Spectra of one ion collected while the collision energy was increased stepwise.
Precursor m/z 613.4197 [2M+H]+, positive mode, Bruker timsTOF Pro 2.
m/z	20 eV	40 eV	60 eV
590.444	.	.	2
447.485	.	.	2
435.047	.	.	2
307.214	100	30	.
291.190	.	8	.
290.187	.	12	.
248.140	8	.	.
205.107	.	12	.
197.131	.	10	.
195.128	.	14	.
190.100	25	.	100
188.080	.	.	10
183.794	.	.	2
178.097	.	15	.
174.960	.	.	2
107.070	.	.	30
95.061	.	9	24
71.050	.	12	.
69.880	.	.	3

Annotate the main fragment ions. 307.214 C16H27N4O2+, 290.187 C16H24N3O2+, 205.107 C10H13N4O+, 178.097 C9H12N3O+, 95.061 C5H7N2+, 71.050 C4H7O+. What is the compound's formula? C16H26N4O2. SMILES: CC(C)OC1CC(NC2CCC(=O)NC2c2ccnn2C)C1.
